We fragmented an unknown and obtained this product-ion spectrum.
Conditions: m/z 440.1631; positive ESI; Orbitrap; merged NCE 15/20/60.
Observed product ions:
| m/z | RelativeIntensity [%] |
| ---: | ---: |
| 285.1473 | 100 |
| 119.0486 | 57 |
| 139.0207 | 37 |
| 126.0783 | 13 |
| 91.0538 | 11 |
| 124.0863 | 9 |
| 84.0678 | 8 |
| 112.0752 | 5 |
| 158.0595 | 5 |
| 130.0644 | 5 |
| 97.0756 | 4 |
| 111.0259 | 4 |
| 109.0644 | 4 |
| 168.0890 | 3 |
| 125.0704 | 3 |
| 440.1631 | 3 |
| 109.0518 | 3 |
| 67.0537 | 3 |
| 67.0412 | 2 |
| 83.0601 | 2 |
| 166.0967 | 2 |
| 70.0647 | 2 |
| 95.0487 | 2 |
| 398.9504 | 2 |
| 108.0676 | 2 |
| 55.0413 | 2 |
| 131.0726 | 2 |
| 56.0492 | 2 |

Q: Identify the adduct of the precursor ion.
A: [M+H]+
Q: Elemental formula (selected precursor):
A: C23H26N3O4S+
Q: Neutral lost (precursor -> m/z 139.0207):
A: C16H19N3O3
Q: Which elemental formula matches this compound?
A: C23H25N3O4S
Q: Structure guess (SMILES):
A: CC(=O)N1CCN(c2oc(-c3ccccc3C)nc2S(=O)(=O)c2ccc(C)cc2)CC1
